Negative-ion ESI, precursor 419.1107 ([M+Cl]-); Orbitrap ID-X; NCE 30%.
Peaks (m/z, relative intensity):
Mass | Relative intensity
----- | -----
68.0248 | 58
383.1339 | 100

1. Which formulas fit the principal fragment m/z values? 383.1339 C17H18F3N4O3-; 68.0248 C2H2N3-
2. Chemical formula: C17H19F3N4O3
3. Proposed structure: O=C(CCn1ccnn1)NC1(c2cccc(OC(F)(F)F)c2)CCOCC1
